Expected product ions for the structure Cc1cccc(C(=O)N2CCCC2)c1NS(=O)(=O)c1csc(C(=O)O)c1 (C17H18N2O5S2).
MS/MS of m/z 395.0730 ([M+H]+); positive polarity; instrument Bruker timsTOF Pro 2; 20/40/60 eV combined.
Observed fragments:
strong (>30%): 70.0652 72.0809 105.0576 134.0605 204.1261 216.0480 260.0381 324.0000 395.0740
medium (5-30%): 104.0500 201.0250 215.0402
Collision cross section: 186.1
